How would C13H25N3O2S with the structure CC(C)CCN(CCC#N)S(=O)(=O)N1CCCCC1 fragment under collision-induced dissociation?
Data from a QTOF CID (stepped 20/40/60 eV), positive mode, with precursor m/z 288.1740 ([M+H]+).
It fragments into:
strong: [84.0808 [C5H10N+],288.1746 [C13H26N3O2S+],148.0431 [C5H10NO2S+],100.1122 [C6H14N+]]
medium: [191.0857 [C7H15N2O2S+],247.1479 [C11H23N2O2S+],108.0117 [C2H6NO2S+]]
weak: [139.1234 [C8H15N2+]]
